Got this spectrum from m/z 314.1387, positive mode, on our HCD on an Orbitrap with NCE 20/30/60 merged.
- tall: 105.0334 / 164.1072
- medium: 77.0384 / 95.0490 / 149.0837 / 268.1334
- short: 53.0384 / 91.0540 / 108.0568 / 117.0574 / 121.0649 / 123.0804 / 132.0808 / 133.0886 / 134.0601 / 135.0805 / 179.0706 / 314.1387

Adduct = [M+H]+
Neutral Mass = 313.1314
Precursor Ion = C18H20NO4+
Fragments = 164.1072 C10H14NO+; 105.0334 C7H5O+; 95.0490 C6H7O+
Diagnostic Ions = 105.0334 = benzoyl, 77.0384 = phenyl
Formula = C18H19NO4
Rdbe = 10
Class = Amino acids, peptides, and analogues
Groups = carboxylic acid; amide; methoxy; benzene ring
Smiles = COc1ccccc1CC(C(=O)O)N(C)C(=O)c1ccccc1
